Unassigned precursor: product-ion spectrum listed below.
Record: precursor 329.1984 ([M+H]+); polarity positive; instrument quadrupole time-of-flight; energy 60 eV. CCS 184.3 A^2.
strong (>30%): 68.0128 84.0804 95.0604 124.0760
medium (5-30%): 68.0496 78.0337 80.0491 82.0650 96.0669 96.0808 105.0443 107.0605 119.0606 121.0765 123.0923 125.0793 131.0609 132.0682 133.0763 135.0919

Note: [M+H]+ assumed; M = 329.1984 - 1.0073 = 328.1911 Da.
We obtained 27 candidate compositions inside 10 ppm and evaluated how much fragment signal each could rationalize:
C15H25FN4O3 +0.2 ppm, 93%
C18H24N4O2 +3.6 ppm, 95%
C11H21FN10O +8.3 ppm, 95%
Result: C18H24N4O2 (+3.6 ppm, RDBE 9). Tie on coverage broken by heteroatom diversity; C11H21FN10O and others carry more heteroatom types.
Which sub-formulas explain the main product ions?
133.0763 C8H9N2+, loss of C10H16N2O2
124.0760 C7H10NO+, loss of C11H15N3O
121.0765 C7H9N2+, loss of C11H16N2O2
119.0606 C7H7N2+, loss of C11H18N2O2
95.0604 C5H7N2+, loss of C13H18N2O2
84.0804 C5H10N+, loss of C13H15N3O2; tetrahydropyridinium (piperidine type)
82.0650 C5H8N+, loss of C13H17N3O2
78.0337 C5H4N+, loss of C13H21N3O2
68.0128 C3H2NO+, loss of C15H23N3O
Substructures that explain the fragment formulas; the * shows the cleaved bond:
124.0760 *c1cc(C(C)CC)no1
95.0604 *Nc1cccnc1
84.0804 *C1CCN(*)CC1
82.0650 *C1CCN(*)CC1
Pretty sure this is CCC(C)c1cc(C(=O)N2CCC(Nc3cccnc3)CC2)on1 - formula checks out as C18H24N4O2.
